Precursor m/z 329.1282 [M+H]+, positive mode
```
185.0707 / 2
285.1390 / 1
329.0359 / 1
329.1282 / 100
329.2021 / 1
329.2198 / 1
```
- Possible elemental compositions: C13H17F5N2O2 (-0.3 ppm), C21H16N2O2 (-0.8 ppm), C10H21FN4O5S (-2.3 ppm); 31 CHNOPSFCl formulas within 5 ppm
- What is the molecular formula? C21H16N2O2
- Ion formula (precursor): C21H17N2O2+
- Top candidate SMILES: Cc1c(C(=O)Oc2cccc3ccccc23)cnn1-c1ccccc1
- Instrument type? Orbitrap ID-X
- Energy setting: NCE 20
